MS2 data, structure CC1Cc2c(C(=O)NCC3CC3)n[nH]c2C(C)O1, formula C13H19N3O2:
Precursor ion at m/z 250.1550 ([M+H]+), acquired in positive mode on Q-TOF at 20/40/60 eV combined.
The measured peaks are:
77.039 / 3
135.056 / 38
179.083 / 100
196.109 / 8
197.093 / 2
208.109 / 3
250.156 / 16
